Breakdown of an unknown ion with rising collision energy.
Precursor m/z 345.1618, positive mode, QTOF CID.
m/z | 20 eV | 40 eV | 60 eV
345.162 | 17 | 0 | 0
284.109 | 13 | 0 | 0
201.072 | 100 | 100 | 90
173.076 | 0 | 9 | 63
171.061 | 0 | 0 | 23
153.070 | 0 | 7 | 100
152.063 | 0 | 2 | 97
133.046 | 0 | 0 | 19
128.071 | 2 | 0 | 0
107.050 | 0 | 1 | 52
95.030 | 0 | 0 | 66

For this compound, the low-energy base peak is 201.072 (C13H10FO+) and the high-energy base peak is 153.070 (C12H9+).
1. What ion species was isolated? [M+H]+
2. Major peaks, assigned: 284.109 C17H15FNO2+; 201.072 C13H10FO+; 173.076 C12H10F+; 171.061 C12H8F+; 153.070 C12H9+; 152.063 C12H8+; 95.030 C6H4F+
3. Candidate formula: C19H21FN2O3
4. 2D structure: O=C(CC1CNCCO1)NCc1ccc(Oc2ccc(F)cc2)cc1
